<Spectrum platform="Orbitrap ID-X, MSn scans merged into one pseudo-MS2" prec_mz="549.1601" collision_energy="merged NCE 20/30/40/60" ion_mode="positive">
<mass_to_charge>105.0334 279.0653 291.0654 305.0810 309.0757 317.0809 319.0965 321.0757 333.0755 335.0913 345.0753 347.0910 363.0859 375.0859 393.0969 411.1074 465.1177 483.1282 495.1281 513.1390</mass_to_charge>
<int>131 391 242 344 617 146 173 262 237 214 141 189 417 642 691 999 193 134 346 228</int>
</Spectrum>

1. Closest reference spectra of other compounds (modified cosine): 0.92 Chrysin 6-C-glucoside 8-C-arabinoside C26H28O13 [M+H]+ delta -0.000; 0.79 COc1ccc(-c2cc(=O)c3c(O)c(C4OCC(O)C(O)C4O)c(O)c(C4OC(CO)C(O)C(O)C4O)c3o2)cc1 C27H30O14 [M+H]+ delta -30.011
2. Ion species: [M+H]+
3. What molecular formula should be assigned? C26H28O13
4. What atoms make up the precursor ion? C26H29O13+
5. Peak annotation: 495.1281 C26H23O10+, 411.1074 C22H19O8+, 393.0969 C22H17O7+, 375.0859 C22H15O6+, 363.0859 C21H15O6+, 309.0757 C18H13O5+, 305.0810 C19H13O4+, 279.0653 C17H11O4+
6. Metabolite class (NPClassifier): Shikimates and Phenylpropanoids; Flavonoids; Flavones
7. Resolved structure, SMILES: O=c1cc(-c2ccccc2)oc2c(C3OC(CO)C(O)C(O)C3O)c(O)c(C3OCC(O)C(O)C3O)c(O)c12
8. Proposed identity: Chrysin 6-C-arabinoside 8-C-glucoside
9. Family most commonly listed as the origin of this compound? Lamiaceae
